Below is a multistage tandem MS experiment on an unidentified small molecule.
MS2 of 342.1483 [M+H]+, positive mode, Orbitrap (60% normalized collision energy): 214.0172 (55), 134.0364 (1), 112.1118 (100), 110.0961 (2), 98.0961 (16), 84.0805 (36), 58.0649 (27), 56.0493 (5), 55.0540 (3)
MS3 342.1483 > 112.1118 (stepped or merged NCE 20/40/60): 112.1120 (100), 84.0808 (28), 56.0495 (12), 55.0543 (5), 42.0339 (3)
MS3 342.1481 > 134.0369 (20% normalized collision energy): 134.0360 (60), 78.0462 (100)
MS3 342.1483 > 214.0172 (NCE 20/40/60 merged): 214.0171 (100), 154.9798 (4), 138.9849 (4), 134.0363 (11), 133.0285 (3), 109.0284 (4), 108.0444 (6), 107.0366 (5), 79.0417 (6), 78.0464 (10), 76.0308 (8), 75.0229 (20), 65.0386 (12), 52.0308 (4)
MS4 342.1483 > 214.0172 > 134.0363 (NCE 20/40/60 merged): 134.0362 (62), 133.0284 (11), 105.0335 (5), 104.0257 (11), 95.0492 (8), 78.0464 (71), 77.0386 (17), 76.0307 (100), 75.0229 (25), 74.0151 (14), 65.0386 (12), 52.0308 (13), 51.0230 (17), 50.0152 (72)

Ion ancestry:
C15H24N3O4S+ -(C8H10N2O4S)-> C7H14N+
C15H24N3O4S+ -(C7H18N3O2S)-> C8H6O2+
C15H24N3O4S+ -(C7H16N2)-> C8H8NO4S+ -(H2NO2S)-> C8H6O2+
Question: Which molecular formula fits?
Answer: C15H23N3O4S
Question: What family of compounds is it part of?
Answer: Benzenesulfonamides
Question: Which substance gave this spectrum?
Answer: Levosulpiride
Question: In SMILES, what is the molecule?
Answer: CCN1CCCC1CNC(=O)c1cc(S(N)(=O)=O)ccc1OC
